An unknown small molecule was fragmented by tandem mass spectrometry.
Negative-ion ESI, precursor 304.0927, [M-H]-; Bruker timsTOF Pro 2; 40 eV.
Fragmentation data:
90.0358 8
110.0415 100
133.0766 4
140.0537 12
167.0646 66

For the [M-H]- case the neutral comes to 304.0927 + 1.0073 = 305.1000 Da.
Formula: C15H16FN3OS, +0.5 ppm, RDBE 9 (one of 46 candidates at 10 ppm).
Sub-formulas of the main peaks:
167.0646 C8H11N2S-, loss of C7H4FNO
140.0537 C7H10NS-, loss of C8H5FN2O
110.0415 C6H5FN-, loss of C9H10N2OS
The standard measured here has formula C15H16FN3OS and structure CC1CCc2nc(NC(=O)Nc3ccccc3F)sc2C1.
FYI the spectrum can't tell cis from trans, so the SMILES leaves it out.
